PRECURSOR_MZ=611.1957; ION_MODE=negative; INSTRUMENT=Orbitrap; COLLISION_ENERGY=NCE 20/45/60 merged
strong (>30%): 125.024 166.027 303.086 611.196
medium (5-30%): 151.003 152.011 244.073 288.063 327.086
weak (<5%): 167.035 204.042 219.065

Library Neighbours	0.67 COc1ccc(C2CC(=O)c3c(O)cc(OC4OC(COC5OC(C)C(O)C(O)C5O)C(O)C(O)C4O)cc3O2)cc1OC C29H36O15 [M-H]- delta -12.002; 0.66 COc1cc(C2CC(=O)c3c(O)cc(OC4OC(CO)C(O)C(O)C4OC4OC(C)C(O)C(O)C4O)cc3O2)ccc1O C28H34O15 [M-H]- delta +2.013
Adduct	[M-H]-
Formula	C28H36O15
Class	Phenylpropanoids and polyketides > Flavonoids > Flavonoid glycosides
Smiles	COc1ccc(CCC(=O)c2c(O)cc(OC3OC(CO)C(O)C(O)C3OC3OC(C)C(O)C(O)C3O)cc2O)cc1O
Name	neohesperidin dihydrochalcone
